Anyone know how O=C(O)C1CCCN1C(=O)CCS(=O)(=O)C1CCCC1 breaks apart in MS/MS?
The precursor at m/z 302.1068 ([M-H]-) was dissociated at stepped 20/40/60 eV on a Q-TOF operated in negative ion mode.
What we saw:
intense (>30%): 133.0326 [C5H9O2S-], 168.0666 [C8H10NO3-]
moderate (5-30%): 63.9641 [O2S-]
faint (<5%): 124.0763 [C7H10NO-], 122.0609 [C7H8NO-]
CCS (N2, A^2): 166.2
